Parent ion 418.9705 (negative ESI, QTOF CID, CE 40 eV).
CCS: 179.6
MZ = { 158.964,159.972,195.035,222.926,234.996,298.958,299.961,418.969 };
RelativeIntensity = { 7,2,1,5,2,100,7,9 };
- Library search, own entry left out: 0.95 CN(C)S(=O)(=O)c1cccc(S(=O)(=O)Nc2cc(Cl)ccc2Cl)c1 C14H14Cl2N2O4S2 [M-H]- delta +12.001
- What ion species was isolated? [M-H]-
- Candidate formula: C15H14Cl2N2O4S2
- What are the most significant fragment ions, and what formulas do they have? 222.926 C6H3Cl2NO2S-
- Please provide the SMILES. N(c1cc(Cl)ccc1Cl)S(=O)(=O)c1cccc(S(=O)(=O)NC2CC2)c1
